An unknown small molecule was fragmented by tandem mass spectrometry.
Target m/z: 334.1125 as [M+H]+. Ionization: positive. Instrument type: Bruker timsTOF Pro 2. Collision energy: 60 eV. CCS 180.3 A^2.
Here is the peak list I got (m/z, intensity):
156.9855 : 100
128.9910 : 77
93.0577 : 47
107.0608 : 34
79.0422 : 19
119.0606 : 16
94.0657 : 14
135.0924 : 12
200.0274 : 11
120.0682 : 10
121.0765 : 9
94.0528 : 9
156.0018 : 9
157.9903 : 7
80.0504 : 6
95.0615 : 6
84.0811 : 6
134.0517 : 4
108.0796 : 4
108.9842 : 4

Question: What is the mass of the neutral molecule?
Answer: 333.1044
Question: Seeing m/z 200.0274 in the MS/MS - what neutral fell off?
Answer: C8H10N2
Question: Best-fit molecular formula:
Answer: C17H17ClFN3O
Question: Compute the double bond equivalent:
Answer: 10
Question: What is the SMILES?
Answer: CC1CN(c2ccncc2)CCN1C(=O)c1cc(F)cc(Cl)c1
